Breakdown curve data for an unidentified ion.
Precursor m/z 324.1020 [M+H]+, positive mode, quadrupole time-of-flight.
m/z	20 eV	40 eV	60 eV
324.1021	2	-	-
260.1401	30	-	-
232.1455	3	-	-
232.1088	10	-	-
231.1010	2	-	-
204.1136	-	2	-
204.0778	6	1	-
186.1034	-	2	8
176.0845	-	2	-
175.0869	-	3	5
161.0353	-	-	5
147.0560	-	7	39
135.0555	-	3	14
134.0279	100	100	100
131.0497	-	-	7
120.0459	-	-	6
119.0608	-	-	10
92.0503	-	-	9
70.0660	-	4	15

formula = C14H17N3O4S
smiles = CCOc1ccccc1-c1noc(CN2CCCS2(=O)=O)n1
name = 2-{[3-(2-ethoxyphenyl)-1,2,4-oxadiazol-5-yl]methyl}-1lambda6,2-thiazolidine-1,1-dione
